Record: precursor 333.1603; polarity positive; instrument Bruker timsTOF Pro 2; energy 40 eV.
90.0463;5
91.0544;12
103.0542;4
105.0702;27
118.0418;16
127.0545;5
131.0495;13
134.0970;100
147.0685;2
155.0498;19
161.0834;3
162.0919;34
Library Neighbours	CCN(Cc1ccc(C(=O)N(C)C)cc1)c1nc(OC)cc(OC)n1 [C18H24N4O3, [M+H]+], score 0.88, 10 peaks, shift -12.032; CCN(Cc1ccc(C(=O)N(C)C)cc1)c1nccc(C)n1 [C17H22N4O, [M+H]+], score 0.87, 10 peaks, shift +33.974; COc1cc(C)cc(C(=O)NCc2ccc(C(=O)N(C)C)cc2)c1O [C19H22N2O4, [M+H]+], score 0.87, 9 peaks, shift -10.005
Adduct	[M+H]+
Formula	C21H20N2O2
Diagnostic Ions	91.0544 = benzyl/tropylium
Smiles	CN(C)C(=O)c1ccc(CNC(=O)c2cccc3ccccc23)cc1
